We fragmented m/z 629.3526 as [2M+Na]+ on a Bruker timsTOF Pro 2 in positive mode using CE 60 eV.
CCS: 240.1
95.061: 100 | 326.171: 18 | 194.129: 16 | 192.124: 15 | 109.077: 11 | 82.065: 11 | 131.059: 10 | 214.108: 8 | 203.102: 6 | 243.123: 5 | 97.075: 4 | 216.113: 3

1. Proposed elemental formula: C14H21N7O
2. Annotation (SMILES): CC(C)c1nc(C2CCCN2Cc2nnnn2C2CC2)no1
3. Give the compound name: 1-cyclopropyl-5-({2-[5-(propan-2-yl)-1,2,4-oxadiazol-3-yl]pyrrolidin-1-yl}methyl)-1H-1,2,3,4-tetrazole
